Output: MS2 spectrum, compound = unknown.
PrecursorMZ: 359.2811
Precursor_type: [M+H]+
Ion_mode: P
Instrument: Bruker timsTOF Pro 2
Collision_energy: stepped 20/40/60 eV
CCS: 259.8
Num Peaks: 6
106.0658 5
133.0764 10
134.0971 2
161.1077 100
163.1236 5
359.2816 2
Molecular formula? C21H34N4O. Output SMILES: C1(O)CC2(CC1NCc1ccc(N3CCCC3)nc1)CN(C)C2C(C)C.
